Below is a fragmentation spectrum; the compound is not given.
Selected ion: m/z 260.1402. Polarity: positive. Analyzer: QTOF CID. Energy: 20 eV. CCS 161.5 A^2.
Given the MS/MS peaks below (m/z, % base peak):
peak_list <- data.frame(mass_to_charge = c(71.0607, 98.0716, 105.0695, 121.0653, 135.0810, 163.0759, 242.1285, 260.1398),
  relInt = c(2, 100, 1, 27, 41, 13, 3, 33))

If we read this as [M+H]+, the neutral should be 260.1402 - 1.0073 = 259.1329 Da.
Considering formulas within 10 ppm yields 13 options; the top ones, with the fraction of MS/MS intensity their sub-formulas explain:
C7H17N9S +0.6 ppm, 98%
C11H18FN3O3 -1.1 ppm, 93%
C14H17N3O2 +3.3 ppm, 100%
C9H18ClN7 +6.6 ppm, 99%
Discriminating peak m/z 242.1285: C14H17N3O2 explains as C14H16N3O+; C9H18ClN7 has no candidate.
The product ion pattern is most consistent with C14H17N3O2 (mass error +3.3 ppm, RDBE 8).
Peak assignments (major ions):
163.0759 C10H11O2+, loss of C4H7N3
135.0810 C9H11O+, loss of C5H7N3O
121.0653 C8H9O+, loss of C6H9N3O
98.0716 C4H8N3+, loss of C10H10O2
Our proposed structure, COc1cccc(CCC(=O)Nc2cnn(C)c2)c1, matches the formula C14H17N3O2.
